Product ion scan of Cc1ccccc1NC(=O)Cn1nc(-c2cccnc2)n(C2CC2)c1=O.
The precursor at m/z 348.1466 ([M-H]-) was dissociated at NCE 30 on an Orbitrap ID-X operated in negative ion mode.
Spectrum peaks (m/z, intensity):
big peaks, over 30%: 111.056 161.071 188.058
mid-size peaks, 5 to 30%: 41.998 [CNO-] 106.066 [C7H8N-] 172.087 201.077 [C10H9N4O-] 305.139 348.145 [C19H18N5O2-]
small peaks, up to 5%: 103.029 215.093 [C11H11N4O-]
